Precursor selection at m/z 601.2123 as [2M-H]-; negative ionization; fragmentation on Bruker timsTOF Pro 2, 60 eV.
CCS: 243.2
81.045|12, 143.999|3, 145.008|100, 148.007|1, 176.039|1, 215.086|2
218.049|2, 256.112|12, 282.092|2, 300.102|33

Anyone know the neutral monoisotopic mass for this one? 301.1096. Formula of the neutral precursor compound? C12H19N3O4S. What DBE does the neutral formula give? 5. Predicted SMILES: Cc1[nH]ncc1S(=O)(=O)N1CCCCCCC1C(=O)O.
